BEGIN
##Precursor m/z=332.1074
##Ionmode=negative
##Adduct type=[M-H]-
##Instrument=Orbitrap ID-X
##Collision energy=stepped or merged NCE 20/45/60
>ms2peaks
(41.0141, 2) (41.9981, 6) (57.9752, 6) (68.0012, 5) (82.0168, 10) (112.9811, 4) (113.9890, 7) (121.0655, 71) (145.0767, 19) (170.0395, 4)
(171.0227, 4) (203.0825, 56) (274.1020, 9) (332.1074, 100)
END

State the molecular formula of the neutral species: C16H19N3O3S. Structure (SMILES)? Cc1cccc(C)c1OCC(=O)Nc1nnc(C2CCCO2)s1.
